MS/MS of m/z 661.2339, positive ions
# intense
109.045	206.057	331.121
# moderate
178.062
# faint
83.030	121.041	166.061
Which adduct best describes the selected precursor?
[2M+H]+
Computed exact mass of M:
330.1128
Molecular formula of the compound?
C16H15FN4O3
Q: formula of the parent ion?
C32H31F2N8O6+
How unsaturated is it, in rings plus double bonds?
11
Name:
2-(5-cyano-3,4-dimethyl-2,6-dioxo-1,2,3,6-tetrahydropyrimidin-1-yl)-N-[(4-fluorophenyl)methyl]acetamide
Compound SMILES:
Cc1c(C#N)c(=O)n(CC(=O)NCc2ccc(F)cc2)c(=O)n1C
Instrument:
Bruker timsTOF Pro 2
CE:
20/40/60 eV combined
Collision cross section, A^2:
231.0
